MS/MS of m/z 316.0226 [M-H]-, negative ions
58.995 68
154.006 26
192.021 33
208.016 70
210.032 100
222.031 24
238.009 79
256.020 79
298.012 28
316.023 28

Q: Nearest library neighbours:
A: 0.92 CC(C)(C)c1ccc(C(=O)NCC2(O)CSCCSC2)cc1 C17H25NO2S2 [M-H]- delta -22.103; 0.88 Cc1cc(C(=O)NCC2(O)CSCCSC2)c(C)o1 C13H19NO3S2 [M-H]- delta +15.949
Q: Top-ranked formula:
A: C13H16ClNO2S2
Q: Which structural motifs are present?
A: amide, alcohol, thioether, benzene ring, aryl chloride
Q: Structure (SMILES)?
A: N(CC1(O)CSCCSC1)C(=O)c1cccc(Cl)c1
Q: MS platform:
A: Orbitrap ID-X
Q: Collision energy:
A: NCE 30%
